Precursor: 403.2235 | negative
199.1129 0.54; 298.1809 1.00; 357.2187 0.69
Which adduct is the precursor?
[M+HCOO]-
Monoisotopic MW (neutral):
358.2256
Candidate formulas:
C21H30N2O3 (-1.0 ppm), C19H29F3N2O (+5.9 ppm), C10H30N8O6 (-9.9 ppm); 27 CHNOPSFCl formulas within 10 ppm
Elemental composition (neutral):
C21H30N2O3
Putative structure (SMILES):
Cc1ccccc1C1(C(=O)N2CCCC(O)(CC(N)=O)C2)CCCCC1
MS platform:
Bruker timsTOF Pro 2
Which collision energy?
stepped 20/40/60 eV
CCS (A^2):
192.1
